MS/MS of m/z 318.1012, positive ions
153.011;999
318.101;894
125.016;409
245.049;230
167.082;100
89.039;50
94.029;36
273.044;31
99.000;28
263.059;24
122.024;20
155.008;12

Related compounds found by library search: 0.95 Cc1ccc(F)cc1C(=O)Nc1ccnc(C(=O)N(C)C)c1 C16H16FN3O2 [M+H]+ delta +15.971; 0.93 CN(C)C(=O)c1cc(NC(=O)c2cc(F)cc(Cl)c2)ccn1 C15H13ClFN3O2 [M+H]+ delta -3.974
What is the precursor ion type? [M+H]+
Candidate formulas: C11H13F2N5O4 (+1.1 ppm), C16H16ClN3O2 (+2.6 ppm), C10H17F2NO8 (+5.4 ppm); 54 CHNOPSFCl formulas within 10 ppm
Provide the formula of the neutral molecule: C16H16ClN3O2
Anyone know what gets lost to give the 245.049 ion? C3H7NO
Which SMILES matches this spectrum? c1(C)ccc(C(=O)Nc2ccnc(C(=O)N(C)C)c2)cc1Cl
MS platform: Bruker timsTOF Pro 2
Which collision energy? 20/40/60 eV combined
CCS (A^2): 178.8
